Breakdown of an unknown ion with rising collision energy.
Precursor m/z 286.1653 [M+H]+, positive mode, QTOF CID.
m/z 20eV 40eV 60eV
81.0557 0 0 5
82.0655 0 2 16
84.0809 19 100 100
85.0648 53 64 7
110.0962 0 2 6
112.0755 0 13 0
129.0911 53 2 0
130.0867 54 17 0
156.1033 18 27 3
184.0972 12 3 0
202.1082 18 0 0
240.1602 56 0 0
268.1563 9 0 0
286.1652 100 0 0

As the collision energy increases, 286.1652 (C14H24NO5+) gives way to 84.0809 (C5H10N+) as the dominant ion.
Can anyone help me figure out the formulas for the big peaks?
240.1602 C13H22NO3+; 202.1082 C9H16NO4+; 184.0972 C9H14NO3+; 156.1033 C8H14NO2+; 130.0867 C6H12NO2+; 129.0911 C7H13O2+; 112.0755 C6H10NO+; 85.0648 C5H9O+
What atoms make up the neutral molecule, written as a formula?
C14H23NO5
Give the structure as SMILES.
CC(OCC1CCCO1)C(=O)N1CCCC1(C)C(=O)O
